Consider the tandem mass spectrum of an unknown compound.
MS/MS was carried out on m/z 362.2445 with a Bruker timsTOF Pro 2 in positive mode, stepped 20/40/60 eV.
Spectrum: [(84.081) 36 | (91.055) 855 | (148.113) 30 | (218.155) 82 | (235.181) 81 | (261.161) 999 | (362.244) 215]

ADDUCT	[M+H]+
NEUTRAL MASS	361.2365
PRECURSOR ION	C20H32N3O3+
DIAGNOSTIC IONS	91.055 = benzyl/tropylium
FORMULA	C20H31N3O3
SMILES	CCC(NC(=O)NCC1(O)CCC1)C1CN(Cc2ccccc2)CCO1
NAME	1-[1-(4-benzylmorpholin-2-yl)propyl]-3-[(1-hydroxycyclobutyl)methyl]urea
